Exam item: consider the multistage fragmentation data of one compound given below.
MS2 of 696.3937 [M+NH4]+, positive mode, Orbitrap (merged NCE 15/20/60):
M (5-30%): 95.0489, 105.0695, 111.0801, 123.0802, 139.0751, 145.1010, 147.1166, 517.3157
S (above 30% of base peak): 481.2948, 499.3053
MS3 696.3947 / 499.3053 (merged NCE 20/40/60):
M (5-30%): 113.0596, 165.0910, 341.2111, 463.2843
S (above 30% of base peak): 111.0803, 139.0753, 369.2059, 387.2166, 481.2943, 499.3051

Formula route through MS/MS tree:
C36H58NO12+, minus C6H15NO6 gives C30H43O6+
formula	C36H54O12
np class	Terpenoids > Triterpenoids > Cucurbitane triterpenoids
name	arvenin III
smiles	CC(C)(O)C=CC(=O)C(C)(O)C1C(O)CC2(C)C3CC=C4C(CC(OC5OC(CO)C(O)C(O)C5O)C(=O)C4(C)C)C3(C)C(=O)CC12C
reported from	Picrorhiza kurrooa, Bryonia cretica
